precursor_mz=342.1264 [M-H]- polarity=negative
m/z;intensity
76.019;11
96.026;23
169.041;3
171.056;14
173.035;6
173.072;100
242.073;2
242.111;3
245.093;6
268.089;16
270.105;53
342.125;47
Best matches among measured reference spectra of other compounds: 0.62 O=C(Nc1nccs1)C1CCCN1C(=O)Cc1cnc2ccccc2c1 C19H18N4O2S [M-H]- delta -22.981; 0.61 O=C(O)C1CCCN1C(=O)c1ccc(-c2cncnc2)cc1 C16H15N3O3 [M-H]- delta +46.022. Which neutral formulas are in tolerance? C18H18FN3O3 (+1.3 ppm), C10H22FN5O5S (+3.2 ppm), C10H23ClFN7OS (-6.0 ppm), C16H17F4N3O (+8.5 ppm); 60 CHNOPSFCl formulas within 10 ppm. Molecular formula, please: C18H18FN3O3. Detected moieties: amide, methoxy, benzene ring, pyridine, aryl fluoride. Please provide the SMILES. COCC(=O)N1CCCc2ccc(NC(=O)c3ccc(F)cn3)cc21. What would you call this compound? 5-fluoro-N-[1-(2-methoxyacetyl)-1,2,3,4-tetrahydroquinolin-7-yl]pyridine-2-carboxamide. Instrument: Bruker timsTOF Pro 2. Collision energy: 40 eV. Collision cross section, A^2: 185.3.
